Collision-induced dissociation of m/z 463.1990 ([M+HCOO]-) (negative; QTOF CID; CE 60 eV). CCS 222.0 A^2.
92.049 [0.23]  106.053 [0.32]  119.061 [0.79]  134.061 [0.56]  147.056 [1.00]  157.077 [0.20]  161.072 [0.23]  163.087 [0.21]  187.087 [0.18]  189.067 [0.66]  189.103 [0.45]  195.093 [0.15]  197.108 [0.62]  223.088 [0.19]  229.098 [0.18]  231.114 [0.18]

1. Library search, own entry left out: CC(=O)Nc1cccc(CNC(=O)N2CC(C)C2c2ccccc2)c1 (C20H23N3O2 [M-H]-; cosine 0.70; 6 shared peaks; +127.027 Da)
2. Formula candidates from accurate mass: C24H26N4O3 (+0.7 ppm), C21H33ClF2N2S (-3.1 ppm), C11H31ClN10O3S (+4.3 ppm), C14H27ClF4N8 (+5.9 ppm); 124 CHNOPSFCl formulas within 10 ppm
3. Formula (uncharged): C24H26N4O3
4. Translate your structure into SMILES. CC(=O)Nc1cccc(CNC(=O)C2CCOC2c2ccnn2Cc2ccccc2)c1
